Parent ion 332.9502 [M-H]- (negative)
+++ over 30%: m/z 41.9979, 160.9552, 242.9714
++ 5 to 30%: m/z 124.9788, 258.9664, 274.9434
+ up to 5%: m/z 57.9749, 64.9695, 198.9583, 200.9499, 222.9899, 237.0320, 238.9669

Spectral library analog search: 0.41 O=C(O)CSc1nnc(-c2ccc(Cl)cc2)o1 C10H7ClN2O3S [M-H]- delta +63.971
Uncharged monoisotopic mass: 333.9582
Which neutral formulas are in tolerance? C10H8ClN2O5PS (-1.6 ppm), C11H8Cl2N2O4S (-2.1 ppm), C6H10ClF3O6S2 (+4.6 ppm); 44 CHNOPSFCl formulas within 5 ppm
Q: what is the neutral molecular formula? C11H8Cl2N2O4S
Write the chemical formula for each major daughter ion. 274.9434 C9H5Cl2N2O2S-, 242.9714 C9H5Cl2N2O2-
Predicted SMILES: O=C(O)CSc1nnc(COc2ccc(Cl)cc2Cl)o1
Instrument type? Orbitrap ID-X
Collision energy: merged NCE 15/20/60
